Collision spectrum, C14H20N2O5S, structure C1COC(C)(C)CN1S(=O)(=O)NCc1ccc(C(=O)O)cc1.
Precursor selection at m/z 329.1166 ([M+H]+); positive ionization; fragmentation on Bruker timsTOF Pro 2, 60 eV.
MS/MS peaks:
abundant, >30%	107.0494 [C7H7O+]
less abundant, 5-30%	77.0385 [C6H5+], 79.0523 [C6H7+], 84.0807 [C5H10N+], 128.0612, 135.0438 [C8H7O2+]
low abundance, <5%	79.0563, 105.0363, 108.0477 [C3H10NOS+], 129.0719, 150.0548 [C8H8NO2+]
Ion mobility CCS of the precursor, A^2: 170.6
